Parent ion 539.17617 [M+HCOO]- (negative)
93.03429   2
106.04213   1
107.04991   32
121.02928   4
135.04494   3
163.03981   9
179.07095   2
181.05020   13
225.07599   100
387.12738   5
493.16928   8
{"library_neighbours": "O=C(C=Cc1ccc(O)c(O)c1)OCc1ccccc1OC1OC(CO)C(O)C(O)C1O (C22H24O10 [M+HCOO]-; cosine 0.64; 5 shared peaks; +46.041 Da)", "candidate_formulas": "C19H31ClN4O9 (0.0 ppm), C24H30O11 (-1.7 ppm), C18H34ClF3N4O2S2 (+3.2 ppm), C14H30ClF6N6O2P (+3.9 ppm); 178 CHNOPSFCl formulas within 5 ppm", "formula": "C24H30O11", "precursor_ion": "C25H31O13-", "fragments": "225.07599 C11H13O5-, 181.05020 C9H9O4-, 107.04991 C7H7O-", "rdbe": "10", "class": "Organic oxygen compounds > Organooxygen compounds > Carbohydrates and carbohydrate conjugates", "smiles": "c1(O)ccc(CC(O)(C(=O)OCc2ccc(OC3OC(CO)C(O)C(O)C3O)cc2)C(C)O)cc1", "name": "challenge-204", "instrument": "Orbitrap ID-X", "collision_energy": "stepped or merged NCE 15/20/60"}
